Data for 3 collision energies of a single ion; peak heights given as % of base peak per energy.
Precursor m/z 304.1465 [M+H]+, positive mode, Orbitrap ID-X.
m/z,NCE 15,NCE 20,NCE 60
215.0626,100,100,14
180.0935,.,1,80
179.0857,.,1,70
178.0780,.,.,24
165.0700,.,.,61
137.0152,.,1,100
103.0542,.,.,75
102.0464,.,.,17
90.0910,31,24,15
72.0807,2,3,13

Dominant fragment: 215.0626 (C14H12Cl+) at low energy, 137.0152 (C8H6Cl+) at high energy.
Fragments	215.0626 C14H12Cl+; 180.0935 C14H12+; 179.0857 C14H11+; 178.0780 C14H10+; 165.0700 C13H9+; 137.0152 C8H6Cl+; 103.0542 C8H7+; 102.0464 C8H6+
Formula	C18H22ClNO
Class	Diphenylmethanes
Smiles	CN(C)CCOC(C)(c1ccccc1)c1ccc(Cl)cc1
Name	Chlorphenoxamine
